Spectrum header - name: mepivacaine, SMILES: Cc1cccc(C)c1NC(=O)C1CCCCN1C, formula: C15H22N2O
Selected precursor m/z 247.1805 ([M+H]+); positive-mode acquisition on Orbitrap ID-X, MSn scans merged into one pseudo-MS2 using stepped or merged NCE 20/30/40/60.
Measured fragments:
above 30% of base peak	70.065, 98.096
5-30%	42.034, 68.049, 247.180
below 5%	230.154
